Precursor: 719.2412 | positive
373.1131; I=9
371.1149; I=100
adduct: [2M+Na]+
formula: C16H20N4O3S
instrument: Bruker timsTOF Pro 2
collision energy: 40 eV
ccs: 260.1
